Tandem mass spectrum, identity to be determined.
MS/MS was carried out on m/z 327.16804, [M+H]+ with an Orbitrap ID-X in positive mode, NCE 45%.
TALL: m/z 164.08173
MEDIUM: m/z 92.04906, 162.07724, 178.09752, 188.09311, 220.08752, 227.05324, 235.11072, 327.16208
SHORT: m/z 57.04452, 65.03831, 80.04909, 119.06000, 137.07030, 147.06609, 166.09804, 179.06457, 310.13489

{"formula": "C15H18N8O", "smiles": "Cc1nnc2ccc(N3CC(N(C)c4nccn(C)c4=O)C3)nn12"}
